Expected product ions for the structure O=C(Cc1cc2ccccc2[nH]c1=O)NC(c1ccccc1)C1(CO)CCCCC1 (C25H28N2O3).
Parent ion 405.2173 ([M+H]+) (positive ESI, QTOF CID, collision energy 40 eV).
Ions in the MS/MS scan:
    91.0543 13
    117.0702 43
    129.0703 14
    143.0861 19
    158.0608 100
    186.0557 80
